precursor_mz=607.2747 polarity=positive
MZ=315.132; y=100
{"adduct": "[2M+Na]+", "formula": "C15H20N2O4", "precursor_ion": "C30H40N4NaO8+", "fragments": "315.132 C15H20N2NaO4+", "rdbe": "7", "instrument": "Bruker timsTOF Pro 2", "collision_energy": "40 eV", "ccs": "246.4"}
